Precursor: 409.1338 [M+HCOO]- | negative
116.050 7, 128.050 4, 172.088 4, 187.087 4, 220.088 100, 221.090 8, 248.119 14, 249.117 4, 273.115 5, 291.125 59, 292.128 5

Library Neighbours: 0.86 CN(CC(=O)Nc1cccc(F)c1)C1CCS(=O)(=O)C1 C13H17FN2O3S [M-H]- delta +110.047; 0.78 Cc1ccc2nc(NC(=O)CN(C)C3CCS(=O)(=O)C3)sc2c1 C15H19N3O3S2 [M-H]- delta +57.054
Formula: C20H20N4OS
Fragments: 291.125 C17H15N4O-, 273.115 C17H13N4-, 220.088 C14H10N3-, 172.088 C10H10N3-, 128.050 C9H6N-
Smiles: c1cccc(-n2cc(CNC(=O)CSCC=C)c(-c3ccncc3)n2)c1
Name: N-{[1-phenyl-3-(pyridin-4-yl)-1H-pyrazol-4-yl]methyl}-2-(prop-2-en-1-ylsulfanyl)acetamide
Instrument: Bruker timsTOF Pro 2
Collision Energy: 40 eV
Ccs: 200.2
